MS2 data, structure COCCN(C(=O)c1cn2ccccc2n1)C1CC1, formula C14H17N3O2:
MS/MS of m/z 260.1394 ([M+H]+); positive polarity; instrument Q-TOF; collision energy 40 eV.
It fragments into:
(145.040,1.00) [C8H5N2O+] (117.045,0.45) [C7H5N2+] (90.034,0.13) [C6H4N+]
Ion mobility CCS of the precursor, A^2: 157.6
